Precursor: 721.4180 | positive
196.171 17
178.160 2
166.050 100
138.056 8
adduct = [2M+H]+
formula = C20H28N2O4
fragments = 196.171 C12H22NO+; 166.050 C8H8NO3+; 138.056 C7H8NO2+
rdbe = 8
smiles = Cc1cc(O)cc(=O)n1CC(=O)N1CC(C)(C)OC2(CC3CCC2C3)C1
instrument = Bruker timsTOF Pro 2
collision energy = 60 eV
ccs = 272.9
